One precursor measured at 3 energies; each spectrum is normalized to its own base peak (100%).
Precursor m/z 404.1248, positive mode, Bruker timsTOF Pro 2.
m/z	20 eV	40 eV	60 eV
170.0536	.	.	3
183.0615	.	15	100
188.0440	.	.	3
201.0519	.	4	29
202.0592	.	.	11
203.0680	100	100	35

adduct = [M+H]+
fragments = 203.0680 C13H9F2+, 201.0519 C13H7F2+
formula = C20H19F2N3O2S
smiles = O=c1[nH]nc(SC(c2ccc(F)cc2)c2ccc(F)cc2)n1CC1CCCO1
